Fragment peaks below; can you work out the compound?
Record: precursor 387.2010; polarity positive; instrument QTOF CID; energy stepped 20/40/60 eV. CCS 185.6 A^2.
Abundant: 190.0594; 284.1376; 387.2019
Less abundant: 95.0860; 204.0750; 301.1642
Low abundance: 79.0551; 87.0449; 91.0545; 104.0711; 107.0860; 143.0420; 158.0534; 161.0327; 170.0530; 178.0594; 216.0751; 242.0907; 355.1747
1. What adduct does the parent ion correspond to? [M+H]+
2. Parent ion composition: C18H26F3N4O2+
3. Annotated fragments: 301.1642 C14H20F3N4+; 284.1376 C14H17F3N3+; 204.0750 C8H9F3N3+; 190.0594 C7H7F3N3+; 178.0594 C6H7F3N3+; 95.0860 C7H11+
4. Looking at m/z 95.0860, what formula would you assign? C7H11+
5. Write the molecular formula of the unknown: C18H25F3N4O2
6. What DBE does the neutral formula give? 7
7. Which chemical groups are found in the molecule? amide, methoxy, aniline nitrogen, pyrrolidine, pyrimidine, trifluoromethyl
8. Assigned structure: COCCC(=O)NC1CCC2CN(c3nc(C)cc(C(F)(F)F)n3)CC2C1
